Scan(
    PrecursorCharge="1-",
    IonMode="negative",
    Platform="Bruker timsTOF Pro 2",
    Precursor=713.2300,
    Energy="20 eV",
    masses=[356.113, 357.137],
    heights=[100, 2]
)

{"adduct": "[2M-H]-", "formula": "C17H18F3NO4"}
